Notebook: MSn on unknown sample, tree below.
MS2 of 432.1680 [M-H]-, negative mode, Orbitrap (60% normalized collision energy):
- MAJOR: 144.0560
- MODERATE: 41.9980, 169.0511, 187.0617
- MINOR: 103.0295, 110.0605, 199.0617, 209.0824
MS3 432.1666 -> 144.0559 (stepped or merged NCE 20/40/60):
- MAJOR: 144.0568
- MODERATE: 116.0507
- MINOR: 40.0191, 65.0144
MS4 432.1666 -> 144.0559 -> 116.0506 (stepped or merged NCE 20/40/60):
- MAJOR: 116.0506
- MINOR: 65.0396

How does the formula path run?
C23H22N5O4- -(C15H16N2O4)-> C8H6N3- -(N2)-> C8H6N-
Q: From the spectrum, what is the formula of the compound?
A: C23H23N5O4
Q: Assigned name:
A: N-[(2H-1,3-BENZODIOXOL-5-YL)METHYL]-1-[5-(PYRIDIN-4-YL)-1H-PYRAZOLE-3-CARBONYL]PIPERIDINE-3-CARBOXAMIDE
Q: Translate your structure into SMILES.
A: O=C(NCc1ccc2c(c1)OCO2)C1CCCN(C(=O)c2cc(-c3ccncc3)n[nH]2)C1
